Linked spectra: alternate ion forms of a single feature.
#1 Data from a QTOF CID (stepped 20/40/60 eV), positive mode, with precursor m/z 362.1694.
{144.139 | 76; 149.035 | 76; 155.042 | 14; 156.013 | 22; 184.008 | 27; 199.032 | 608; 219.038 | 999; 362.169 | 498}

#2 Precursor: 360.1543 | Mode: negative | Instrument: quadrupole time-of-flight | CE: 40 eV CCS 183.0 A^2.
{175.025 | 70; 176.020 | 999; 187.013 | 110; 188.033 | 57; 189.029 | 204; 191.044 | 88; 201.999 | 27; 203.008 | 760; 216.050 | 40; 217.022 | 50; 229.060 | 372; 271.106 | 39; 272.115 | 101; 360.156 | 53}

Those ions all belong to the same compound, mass 361.1621 from 362.1694 as [M+H]+, 361.1616 from 360.1543 as [M-H]-.
FORMULA: C16H22F3N3O3
FRAGMENTS: from the [M+H]+ precursor, 219.038 C8H6F3N2O2+, 199.032 C8H5F2N2O2+, 149.035 C7H5N2O2+, 144.139 C8H18NO+
SMILES: FC(F)(F)c1cc(OC)c(NC(=O)N2CCOCC2CC(C)C)cn1
